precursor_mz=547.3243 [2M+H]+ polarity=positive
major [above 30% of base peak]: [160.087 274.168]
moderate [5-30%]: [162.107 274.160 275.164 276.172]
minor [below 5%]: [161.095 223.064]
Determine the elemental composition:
C14H19N5O
Write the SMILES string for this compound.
N1C(=O)CN(Cc2cnc3c(c2)c(C)nn3C)CC1C
Instrument:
Bruker timsTOF Pro 2
Which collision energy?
20 eV
CCS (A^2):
223.3
